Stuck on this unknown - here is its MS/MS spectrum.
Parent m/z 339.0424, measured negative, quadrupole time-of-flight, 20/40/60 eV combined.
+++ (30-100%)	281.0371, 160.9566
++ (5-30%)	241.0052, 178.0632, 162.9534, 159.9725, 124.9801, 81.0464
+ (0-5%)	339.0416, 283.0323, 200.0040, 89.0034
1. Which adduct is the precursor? [M-H]-
2. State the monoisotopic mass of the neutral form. 340.0494
3. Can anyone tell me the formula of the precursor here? C14H13Cl2N4O2-
4. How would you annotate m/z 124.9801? C6H2ClO-
5. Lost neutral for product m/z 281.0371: C2H2O2
6. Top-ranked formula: C14H14Cl2N4O2
7. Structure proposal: O=C(COc1cc(Cl)cc(Cl)c1)NCc1nncn1C1CC1
